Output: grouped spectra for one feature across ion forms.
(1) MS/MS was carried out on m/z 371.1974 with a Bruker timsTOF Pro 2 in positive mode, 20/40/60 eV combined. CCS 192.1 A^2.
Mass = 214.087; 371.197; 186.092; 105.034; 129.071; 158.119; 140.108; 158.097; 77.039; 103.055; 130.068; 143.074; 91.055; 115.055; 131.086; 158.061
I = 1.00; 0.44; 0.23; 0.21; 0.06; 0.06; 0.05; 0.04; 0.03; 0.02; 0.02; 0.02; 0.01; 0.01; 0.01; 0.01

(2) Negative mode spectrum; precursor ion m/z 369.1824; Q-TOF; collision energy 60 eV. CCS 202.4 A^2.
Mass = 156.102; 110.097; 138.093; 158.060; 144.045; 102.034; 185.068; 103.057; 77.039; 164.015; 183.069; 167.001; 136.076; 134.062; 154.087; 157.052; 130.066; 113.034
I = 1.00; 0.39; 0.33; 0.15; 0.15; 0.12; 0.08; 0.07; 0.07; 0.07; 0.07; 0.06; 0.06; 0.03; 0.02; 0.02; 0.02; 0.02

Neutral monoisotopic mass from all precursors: 370.1901 from 371.1974 as [M+H]+, 370.1897 from 369.1824 as [M-H]-.
1. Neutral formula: C21H26N2O4
2. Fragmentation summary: from the [M+H]+ precursor, 214.087 C13H12NO2+, 186.092 C12H12NO+, 158.119 C8H16NO2+, 140.108 C8H14NO+, 105.034 C7H5O+
3. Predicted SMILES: O=C(O)CCC1CCCCN1C(=O)CCCc1ncc(-c2ccccc2)o1
